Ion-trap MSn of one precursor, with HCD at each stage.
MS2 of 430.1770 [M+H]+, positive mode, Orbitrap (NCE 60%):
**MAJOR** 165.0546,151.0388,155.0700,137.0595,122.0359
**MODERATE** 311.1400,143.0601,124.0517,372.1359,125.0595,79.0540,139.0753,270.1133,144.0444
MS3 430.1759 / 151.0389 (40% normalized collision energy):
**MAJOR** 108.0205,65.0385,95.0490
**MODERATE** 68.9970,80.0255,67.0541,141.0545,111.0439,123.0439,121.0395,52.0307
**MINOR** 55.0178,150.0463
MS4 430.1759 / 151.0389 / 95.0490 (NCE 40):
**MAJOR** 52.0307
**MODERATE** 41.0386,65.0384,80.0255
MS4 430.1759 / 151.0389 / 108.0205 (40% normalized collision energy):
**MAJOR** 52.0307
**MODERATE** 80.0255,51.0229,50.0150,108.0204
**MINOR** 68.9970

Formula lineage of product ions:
C25H24N3O4+, minus C17H17N3O gives C8H7O3+, minus C2O2 gives C6H7O+
C25H24N3O4+, minus C17H17N3O gives C8H7O3+, minus C2H3O gives C6H4O2+
{"formula": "C25H23N3O4", "smiles": "COc1cc(OC)cc(C(=O)Nc2ccc(-n3c(C)nc4ccccc4c3=O)cc2C)c1"}
